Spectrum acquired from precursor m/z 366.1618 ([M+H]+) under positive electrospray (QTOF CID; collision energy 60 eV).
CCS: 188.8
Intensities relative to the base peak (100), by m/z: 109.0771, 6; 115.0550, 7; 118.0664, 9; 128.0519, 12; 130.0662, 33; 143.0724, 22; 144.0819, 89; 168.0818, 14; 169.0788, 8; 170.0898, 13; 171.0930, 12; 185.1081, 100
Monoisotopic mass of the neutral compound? 365.1540. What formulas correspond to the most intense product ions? 168.0818 C9H11FNO+. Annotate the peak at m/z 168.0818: C9H11FNO+. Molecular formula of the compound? C21H20FN3O2. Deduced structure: c1cccc(-n2nc(C)c(CC(=O)N3CCOc4cccc(F)c43)c2C)c1.
